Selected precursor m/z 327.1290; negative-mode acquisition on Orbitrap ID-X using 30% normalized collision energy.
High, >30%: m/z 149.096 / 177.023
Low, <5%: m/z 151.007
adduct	[M-H]-
candidate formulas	C13H23ClF2N2O3 (-0.8 ppm), C17H20N4OS (+1.5 ppm), C12H24O10 (-2.0 ppm), C16H25ClN2OS (-4.1 ppm), C13H28O5S2 (-4.7 ppm); 22 CHNOPSFCl formulas within 5 ppm
formula	C17H20N4OS
rdbe	10
smiles	Cc1ccc(C(C)C)c(OCCSc2ncnc3nc[nH]c23)c1
